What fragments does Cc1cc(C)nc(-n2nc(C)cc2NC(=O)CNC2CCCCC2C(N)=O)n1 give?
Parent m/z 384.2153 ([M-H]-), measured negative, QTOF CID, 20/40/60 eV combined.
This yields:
106.0417:38[C5H4N3-] 108.0563:7[C5H6N3-] 122.0360:26[C5H4N3O-] 122.0724:68[C6H8N3-] 123.0551:6[C6H7N2O-] 135.0699:4 181.0988:48[C9H13N2O2-] 202.1101:74[C10H12N5-] 202.1164:12 259.1318:89[C12H15N6O-] 261.1712:10 384.2157:100[C19H26N7O2-]
Ion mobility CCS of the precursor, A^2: 199.7
